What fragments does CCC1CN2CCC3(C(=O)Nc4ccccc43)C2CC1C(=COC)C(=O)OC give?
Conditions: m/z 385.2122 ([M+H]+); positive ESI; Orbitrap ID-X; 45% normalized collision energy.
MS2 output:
peaks <- data.frame(mz = c(56.050, 70.065, 108.081, 110.096, 111.044, 158.060, 160.076, 187.087, 213.103, 215.118, 241.134, 267.150, 269.165, 321.160, 353.186, 385.212),
  intensity = c(63, 77, 120, 122, 59, 62, 654, 184, 56, 75, 1000, 220, 147, 65, 253, 144),
  ann = c("C3H6N+", "C4H8N+", "C7H10N+", "C7H12N+", "C6H7O2+", "C10H8NO+", "C10H10NO+", "C11H11N2O+", "C13H13N2O+", "C13H15N2O+", "C15H17N2O+", "C17H19N2O+", "C17H21N2O+", "C20H21N2O2+", "C21H25N2O3+", "C22H29N2O4+"))
